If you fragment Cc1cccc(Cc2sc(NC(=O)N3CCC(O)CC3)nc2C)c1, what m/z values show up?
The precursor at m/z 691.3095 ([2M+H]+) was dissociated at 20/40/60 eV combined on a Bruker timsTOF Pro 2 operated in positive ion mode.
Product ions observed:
346.1583 ... 100 (C18H24N3O2S+); 128.0694 ... 4 (C6H10NO2+); 102.0915 ... 17 (C5H12NO+)
CCS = 259.0
